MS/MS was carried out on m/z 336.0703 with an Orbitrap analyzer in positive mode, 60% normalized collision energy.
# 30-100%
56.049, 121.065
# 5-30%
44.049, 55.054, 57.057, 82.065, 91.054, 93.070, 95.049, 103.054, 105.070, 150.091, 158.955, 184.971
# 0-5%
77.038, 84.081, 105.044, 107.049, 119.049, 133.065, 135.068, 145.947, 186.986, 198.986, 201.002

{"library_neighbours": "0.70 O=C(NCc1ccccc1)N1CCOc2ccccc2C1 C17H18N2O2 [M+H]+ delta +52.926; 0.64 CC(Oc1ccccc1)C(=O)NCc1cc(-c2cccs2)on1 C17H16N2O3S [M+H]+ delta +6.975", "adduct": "[M+H]+", "neutral_mass": "335.0633", "formula": "C15H18BrN3O", "smiles": "Brc1cnn(CC2CN(CCOc3ccccc3)C2)c1"}
